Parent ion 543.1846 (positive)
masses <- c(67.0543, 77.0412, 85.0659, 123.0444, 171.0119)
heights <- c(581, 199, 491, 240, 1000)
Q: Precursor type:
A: [2M+H]+
Q: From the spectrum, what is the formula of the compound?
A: C12H17NO4S
Q: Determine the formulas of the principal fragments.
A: 171.0119 C7H7O3S+, 85.0659 C5H9O+, 67.0543 C5H7+
Q: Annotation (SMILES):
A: COc1ccccc1S(=O)(=O)NC1CCCOC1
Q: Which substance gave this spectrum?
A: 2-methoxy-N-[(3R)-oxan-3-yl]benzene-1-sulfonamide
Q: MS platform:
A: Bruker timsTOF Pro 2
Q: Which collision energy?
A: 60 eV
Q: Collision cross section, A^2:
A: 210.4
